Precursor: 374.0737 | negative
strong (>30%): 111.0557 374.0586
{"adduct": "[M+Cl]-", "candidate_formulas": "C12H16F3N3O5 (+0.3 ppm), C18H17N3O2S (+0.4 ppm), C9H21Cl2F2N5O2 (+0.8 ppm), C16H22NO3PS (-4.4 ppm), C11H20ClFN5O2P (+4.7 ppm); 40 CHNOPSFCl formulas within 5 ppm", "formula": "C18H17N3O2S", "groups": "amide, benzene ring, thiophene, pyrimidine", "name": "N-{3-[(2-methyl-6,7-dihydro-5H-cyclopenta[4,5]thieno[2,3-d]pyrimidin-4-yl)oxy]phenyl}acetamide", "smiles": "CC(=O)Nc1cccc(Oc2nc(C)nc3sc4c(c23)CCC4)c1", "instrument": "Orbitrap ID-X", "collision_energy": "stepped or merged NCE 15/20/60"}
